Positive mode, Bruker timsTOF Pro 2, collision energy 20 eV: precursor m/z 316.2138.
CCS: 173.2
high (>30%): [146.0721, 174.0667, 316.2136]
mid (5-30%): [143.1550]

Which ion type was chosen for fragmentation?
[M+H]+
Uncharged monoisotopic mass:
315.2059
Which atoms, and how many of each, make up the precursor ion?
C17H26N5O+
Peak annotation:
174.0667 C9H8N3O+; 146.0721 C8H8N3+; 143.1550 C8H19N2+
Give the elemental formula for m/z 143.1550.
C8H19N2+
Which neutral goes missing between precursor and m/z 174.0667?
C8H18N2
Based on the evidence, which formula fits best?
C17H25N5O
What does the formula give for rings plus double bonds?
8
Identify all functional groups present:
amide, tertiary amine, nitrile, pyridine, piperidine
Please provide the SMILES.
CCN1CCCC(CNC(=O)CN(C)c2ccc(C#N)cn2)C1
